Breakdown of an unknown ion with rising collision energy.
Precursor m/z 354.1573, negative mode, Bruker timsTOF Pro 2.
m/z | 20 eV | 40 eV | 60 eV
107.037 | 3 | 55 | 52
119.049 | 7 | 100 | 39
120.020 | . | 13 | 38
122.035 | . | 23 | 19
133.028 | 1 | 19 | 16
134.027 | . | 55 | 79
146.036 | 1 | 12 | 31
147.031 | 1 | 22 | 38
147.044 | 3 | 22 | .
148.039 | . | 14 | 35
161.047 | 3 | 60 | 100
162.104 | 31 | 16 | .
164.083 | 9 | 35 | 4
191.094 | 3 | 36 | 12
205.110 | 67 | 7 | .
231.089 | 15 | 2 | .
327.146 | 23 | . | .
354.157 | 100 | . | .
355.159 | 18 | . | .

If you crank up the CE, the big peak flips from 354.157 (C18H20N5O3-) to 161.047 (C7H5N4O-).
Precursor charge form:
[M-H]-
Main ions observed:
231.089 C11H11N4O2-, 205.110 C10H13N4O-, 191.094 C9H11N4O-, 161.047 C7H5N4O-, 148.039 C8H6NO2-, 147.044 C9H7O2-, 147.031 C6H3N4O-, 146.036 C7H4N3O-
Top-ranked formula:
C18H21N5O3
Elucidated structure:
CCCN(CC(=O)Nc1ccccc1OC)c1ncnc2onc(C)c12
